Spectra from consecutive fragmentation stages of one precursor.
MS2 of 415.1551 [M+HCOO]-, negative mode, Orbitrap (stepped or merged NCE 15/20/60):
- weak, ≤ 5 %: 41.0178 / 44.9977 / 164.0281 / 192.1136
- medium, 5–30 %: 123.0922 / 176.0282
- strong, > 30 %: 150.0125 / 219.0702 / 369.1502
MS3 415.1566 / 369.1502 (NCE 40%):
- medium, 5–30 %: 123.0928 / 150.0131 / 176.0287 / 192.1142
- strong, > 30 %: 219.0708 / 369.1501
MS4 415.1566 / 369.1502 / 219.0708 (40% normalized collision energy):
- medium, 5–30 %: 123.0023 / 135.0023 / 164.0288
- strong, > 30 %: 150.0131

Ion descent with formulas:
C19H23N6O3S-, minus CH2O2 gives C18H21N6OS-, minus C8H10N2O gives C10H11N4S-
- Best-fit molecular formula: C18H22N6OS
- Give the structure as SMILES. C1CN(c2ncnc3sccc23)CCN1C(=O)c1cn[nH]c1C(C)(C)C
